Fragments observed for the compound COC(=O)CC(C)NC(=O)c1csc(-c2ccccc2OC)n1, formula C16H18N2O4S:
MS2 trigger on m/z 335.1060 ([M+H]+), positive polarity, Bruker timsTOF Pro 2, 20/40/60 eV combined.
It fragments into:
+++ [30-100%]: 335.1065, 261.0703, 218.0282
++ [5-30%]: 303.0809, 235.0542, 190.0329, 175.0095, 146.0607
